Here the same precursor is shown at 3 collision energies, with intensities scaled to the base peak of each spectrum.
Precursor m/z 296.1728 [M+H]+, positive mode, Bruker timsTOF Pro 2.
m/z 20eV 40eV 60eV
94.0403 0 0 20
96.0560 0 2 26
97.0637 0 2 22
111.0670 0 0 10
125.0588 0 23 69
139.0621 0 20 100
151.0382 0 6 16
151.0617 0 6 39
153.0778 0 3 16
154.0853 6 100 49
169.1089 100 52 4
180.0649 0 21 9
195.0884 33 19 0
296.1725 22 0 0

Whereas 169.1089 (C7H13N4O+) is the most intense fragment under gentle conditions, 139.0621 (C5H7N4O+) prevails under harsh ones.
Question: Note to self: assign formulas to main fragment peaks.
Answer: 195.0884 C8H11N4O2+, 169.1089 C7H13N4O+, 153.0778 C6H9N4O+, 151.0617 C6H7N4O+, 139.0621 C5H7N4O+, 97.0637 C6H9O+, 96.0560 C4H6N3+, 94.0403 C4H4N3+
Question: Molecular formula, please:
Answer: C13H21N5O3
Question: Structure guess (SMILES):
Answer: COc1ncnc(N(C)C)c1NC(=O)NC1(C)CCOC1
